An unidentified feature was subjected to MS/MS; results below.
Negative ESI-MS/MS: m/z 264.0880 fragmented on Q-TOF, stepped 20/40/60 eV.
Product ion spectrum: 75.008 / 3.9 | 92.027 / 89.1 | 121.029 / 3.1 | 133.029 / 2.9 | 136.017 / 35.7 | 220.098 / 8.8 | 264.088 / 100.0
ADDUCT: [M-H]-
FORMULA: C13H15NO5
SMILES: O=C(OCC(=O)N1CCOCC1)c1ccc(O)cc1
NAME: 2-(morpholin-4-yl)-2-oxoethyl 4-hydroxybenzoate
